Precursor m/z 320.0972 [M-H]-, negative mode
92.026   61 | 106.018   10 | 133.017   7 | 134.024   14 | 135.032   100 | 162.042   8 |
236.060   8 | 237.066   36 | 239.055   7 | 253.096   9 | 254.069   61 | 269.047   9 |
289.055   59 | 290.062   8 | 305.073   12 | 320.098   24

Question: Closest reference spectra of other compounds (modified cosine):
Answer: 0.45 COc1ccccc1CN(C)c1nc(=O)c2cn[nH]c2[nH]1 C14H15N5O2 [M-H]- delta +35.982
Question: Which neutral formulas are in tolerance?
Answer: C11H14F3N5O3 (-1.2 ppm), C14H13F2N5O2 (+2.3 ppm), C14H21F2NOS2 (+3.8 ppm), C14H16FN5OS (-4.6 ppm), C20H11N5 (+9.4 ppm); 51 CHNOPSFCl formulas within 10 ppm
Question: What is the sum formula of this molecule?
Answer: C14H13F2N5O2
Question: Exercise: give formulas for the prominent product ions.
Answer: 305.073 C13H9F2N5O2-; 289.055 C13H7F2N4O2-; 269.047 C13H6FN4O2-; 254.069 C12H8N5O2-; 253.096 C13H11N5O-
Question: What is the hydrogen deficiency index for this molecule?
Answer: 10
Question: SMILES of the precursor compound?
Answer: CN(Cc1ccc(OC(F)F)cc1)c1nc(=O)c2cn[nH]c2[nH]1
Question: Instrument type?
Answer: Bruker timsTOF Pro 2
Question: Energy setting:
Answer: 40 eV
Question: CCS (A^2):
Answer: 177.0
